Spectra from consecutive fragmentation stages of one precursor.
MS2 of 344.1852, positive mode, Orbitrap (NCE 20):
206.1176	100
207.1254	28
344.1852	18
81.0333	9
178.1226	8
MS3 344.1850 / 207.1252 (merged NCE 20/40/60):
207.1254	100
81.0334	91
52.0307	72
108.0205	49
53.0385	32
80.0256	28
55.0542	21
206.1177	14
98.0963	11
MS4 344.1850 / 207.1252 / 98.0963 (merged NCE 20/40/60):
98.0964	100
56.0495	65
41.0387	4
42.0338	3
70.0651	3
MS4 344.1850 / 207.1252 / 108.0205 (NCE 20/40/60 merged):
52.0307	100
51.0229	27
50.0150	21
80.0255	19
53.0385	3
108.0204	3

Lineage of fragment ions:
C20H26NO4+, minus C8H9O2 gives C12H17NO2+, minus C6H5O2 gives C6H12N+
C20H26NO4+, minus C8H9O2 gives C12H17NO2+, minus C6H13N gives C6H4O2+
- Fragmented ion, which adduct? [M+H]+
- State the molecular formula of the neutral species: C20H25NO4
- What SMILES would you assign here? CCOc1ccc(OCc2ccc(C(=O)N3CCC(C)CC3)o2)cc1
